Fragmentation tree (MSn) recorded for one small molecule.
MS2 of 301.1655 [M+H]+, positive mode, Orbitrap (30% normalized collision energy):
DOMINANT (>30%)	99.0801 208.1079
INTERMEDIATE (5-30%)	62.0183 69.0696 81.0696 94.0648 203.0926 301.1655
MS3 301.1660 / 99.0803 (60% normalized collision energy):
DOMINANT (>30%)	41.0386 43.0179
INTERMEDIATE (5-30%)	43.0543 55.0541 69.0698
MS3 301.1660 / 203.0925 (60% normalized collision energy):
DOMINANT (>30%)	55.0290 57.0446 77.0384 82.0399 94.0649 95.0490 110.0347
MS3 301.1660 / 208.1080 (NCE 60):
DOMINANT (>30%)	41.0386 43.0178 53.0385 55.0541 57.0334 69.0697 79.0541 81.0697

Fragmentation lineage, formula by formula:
C16H21N4O2+, minus C10H10N4O gives C6H11O+
C16H21N4O2+, minus C6H10O gives C10H11N4O+
C16H21N4O2+, minus C6H7N gives C10H14N3O2+
{"formula": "C16H20N4O2", "smiles": "O=C(Nc1ccccc1)Nc1cnn(CC2CCOCC2)c1"}
